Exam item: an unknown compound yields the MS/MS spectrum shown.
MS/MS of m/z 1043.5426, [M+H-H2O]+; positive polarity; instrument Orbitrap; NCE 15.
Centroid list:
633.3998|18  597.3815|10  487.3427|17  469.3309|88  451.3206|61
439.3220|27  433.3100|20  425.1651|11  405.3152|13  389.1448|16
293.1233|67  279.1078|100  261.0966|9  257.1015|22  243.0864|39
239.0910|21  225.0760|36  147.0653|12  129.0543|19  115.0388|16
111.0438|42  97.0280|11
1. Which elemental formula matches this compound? C52H84O22
2. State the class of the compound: Prenol lipids / Triterpenoids
3. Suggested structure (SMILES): CC1OC(OC2C(O)COC(OC3C(C)OC(OC4C(OC(=O)C56CCC(C)(C)CC5C5=CCC7C8(C)CC(O)C(O)C(C)(CO)C8C(O)CC7(C)C5(C)CC6)OCC(O)C4O)C(O)C3O)C2O)C(O)C(O)C1O
